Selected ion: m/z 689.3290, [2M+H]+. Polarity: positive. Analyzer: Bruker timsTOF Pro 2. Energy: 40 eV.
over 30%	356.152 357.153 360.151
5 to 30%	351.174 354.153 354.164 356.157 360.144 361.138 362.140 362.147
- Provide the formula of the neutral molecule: C16H20N6O3
